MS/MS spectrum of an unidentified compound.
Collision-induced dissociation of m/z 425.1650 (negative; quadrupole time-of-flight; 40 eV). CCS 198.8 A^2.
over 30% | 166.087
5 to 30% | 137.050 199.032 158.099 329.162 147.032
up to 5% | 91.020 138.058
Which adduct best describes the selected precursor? [M+HCOO]-. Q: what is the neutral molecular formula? C18H22F2N4O3. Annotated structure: CCOc1cccc(CNC(=O)NC2CCc3[nH]ncc3C2)c1OC(F)F.
